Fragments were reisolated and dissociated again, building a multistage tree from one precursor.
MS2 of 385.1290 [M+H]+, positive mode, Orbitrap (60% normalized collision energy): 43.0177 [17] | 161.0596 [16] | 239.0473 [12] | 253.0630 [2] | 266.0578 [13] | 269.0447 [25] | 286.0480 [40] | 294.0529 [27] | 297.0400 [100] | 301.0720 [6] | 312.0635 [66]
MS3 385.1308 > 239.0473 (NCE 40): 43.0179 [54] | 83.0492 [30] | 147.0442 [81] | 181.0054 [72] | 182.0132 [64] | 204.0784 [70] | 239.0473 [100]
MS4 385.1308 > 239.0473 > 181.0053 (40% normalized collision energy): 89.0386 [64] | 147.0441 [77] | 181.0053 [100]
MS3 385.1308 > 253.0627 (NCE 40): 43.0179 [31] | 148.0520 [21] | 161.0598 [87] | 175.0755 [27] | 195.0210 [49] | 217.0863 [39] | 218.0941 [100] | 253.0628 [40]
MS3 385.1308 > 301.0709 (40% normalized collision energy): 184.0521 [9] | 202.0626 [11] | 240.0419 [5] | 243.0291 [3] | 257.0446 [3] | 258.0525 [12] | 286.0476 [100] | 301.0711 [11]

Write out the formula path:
C21H21O7+ -(C5H8O)-> C16H13O6+
Molecular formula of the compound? C21H20O7
Elucidated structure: COc1c2c(c(O)c3c(=O)c4c(OC)cccc4oc13)C1CCCC(C)(O2)O1
